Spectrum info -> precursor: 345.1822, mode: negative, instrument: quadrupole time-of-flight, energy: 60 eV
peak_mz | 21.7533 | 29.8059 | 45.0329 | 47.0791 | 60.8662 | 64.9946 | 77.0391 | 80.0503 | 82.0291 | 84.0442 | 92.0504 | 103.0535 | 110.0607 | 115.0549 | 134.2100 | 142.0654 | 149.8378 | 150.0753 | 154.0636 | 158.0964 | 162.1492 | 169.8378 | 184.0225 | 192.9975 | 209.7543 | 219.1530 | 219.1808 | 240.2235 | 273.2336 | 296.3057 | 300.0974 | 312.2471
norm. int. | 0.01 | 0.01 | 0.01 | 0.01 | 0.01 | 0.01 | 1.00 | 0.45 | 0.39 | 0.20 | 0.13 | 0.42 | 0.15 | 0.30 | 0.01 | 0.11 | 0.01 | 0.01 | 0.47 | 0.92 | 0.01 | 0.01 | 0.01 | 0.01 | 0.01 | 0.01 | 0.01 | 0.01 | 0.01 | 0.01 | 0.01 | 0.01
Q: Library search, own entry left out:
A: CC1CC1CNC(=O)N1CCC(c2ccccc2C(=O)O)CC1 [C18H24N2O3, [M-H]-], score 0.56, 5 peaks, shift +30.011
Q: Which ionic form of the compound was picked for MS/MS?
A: [M-H]-
Q: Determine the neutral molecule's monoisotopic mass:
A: 346.1893
Q: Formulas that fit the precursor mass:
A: C11H28ClFN6O3 (-0.2 ppm), C19H26N2O4 (+0.6 ppm), C13H27N6O3P (+3.6 ppm); 39 CHNOPSFCl formulas within 10 ppm
Q: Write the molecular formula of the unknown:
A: C19H26N2O4
Q: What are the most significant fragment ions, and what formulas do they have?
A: 158.0964 C11H12N-; 115.0549 C9H7-; 110.0607 C6H8NO-; 103.0535 C8H7-; 84.0442 C4H6NO-; 82.0291 C4H4NO-; 80.0503 C5H6N-; 77.0391 C6H5-
Q: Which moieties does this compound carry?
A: carboxylic acid; urea; benzene ring; piperidine
Q: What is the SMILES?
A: O=C(O)c1ccccc1C1CCN(C(=O)NCCC2CCOC2)CC1
